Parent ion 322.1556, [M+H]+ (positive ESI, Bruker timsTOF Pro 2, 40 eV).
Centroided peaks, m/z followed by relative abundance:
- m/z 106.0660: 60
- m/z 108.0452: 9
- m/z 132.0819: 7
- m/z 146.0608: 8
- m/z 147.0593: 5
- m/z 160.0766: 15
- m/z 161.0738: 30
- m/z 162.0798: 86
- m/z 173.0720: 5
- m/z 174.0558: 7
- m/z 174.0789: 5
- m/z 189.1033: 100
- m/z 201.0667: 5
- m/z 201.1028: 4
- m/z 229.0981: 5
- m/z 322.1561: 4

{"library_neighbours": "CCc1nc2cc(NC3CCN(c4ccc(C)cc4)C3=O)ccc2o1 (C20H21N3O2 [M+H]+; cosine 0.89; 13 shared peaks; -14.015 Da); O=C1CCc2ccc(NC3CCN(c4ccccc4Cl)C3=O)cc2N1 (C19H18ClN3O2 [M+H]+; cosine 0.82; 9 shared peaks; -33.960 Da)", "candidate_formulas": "C13H24ClF4NO (+0.2 ppm), C10H21FN7O2P (+1.5 ppm), C19H19N3O2 (+1.9 ppm), C11H23N5O4S (+3.9 ppm), C10H22F3N3O5 (-8.8 ppm); 33 CHNOPSFCl formulas within 10 ppm", "formula": "C19H19N3O2", "smiles": "CCc1nc2cc(NC3CCN(c4ccccc4)C3=O)ccc2o1"}
